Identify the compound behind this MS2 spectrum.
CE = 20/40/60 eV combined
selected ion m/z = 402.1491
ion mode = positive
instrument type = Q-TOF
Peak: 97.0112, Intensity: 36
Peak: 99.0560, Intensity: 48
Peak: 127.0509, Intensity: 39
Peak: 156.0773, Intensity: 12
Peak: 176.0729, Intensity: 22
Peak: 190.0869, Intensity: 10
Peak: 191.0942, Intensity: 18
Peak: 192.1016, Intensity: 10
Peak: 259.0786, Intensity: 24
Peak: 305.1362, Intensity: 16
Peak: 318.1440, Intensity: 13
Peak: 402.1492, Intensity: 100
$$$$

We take [M+H]+, so the intact neutral weighs 402.1491 - 1.0073 = 401.1418 Da.
Accurate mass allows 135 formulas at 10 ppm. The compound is C20H23N3O4S (+2.2 ppm, 11 rings plus double bonds).
Breaking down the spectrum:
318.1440 C16H20N3O4+, loss of C4H4S
259.0786 C15H15O2S+, loss of C5H9N3O2
192.1016 C11H14NO2+, loss of C9H10N2O2S
191.0942 C11H13NO2+, loss of C9H11N2O2S
190.0869 C11H12NO2+, loss of C9H12N2O2S
156.0773 C6H10N3O2+, loss of C14H14O2S
127.0509 C5H7N2O2+, loss of C15H17NO2S
99.0560 C4H7N2O+, loss of C16H17NO3S
97.0112 C5H5S+, loss of C15H19N3O4
Explained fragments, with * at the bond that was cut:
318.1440 *C1c2cc(OC)c(OC)cc2CCN1CC(=O)N1CCNC1=O
259.0786 *CCc1cc(OC)c(OC)cc1C(*)c1cccs1
192.1016 *C1c2cc(OC)c(OC)cc2CCN1*
191.0942 *C1c2cc(OC)c(OC)cc2CCN1*
Conclusion: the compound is COc1cc2c(cc1OC)C(c1cccs1)N(CC(=O)N1CCNC1=O)CC2, formula C20H23N3O4S.
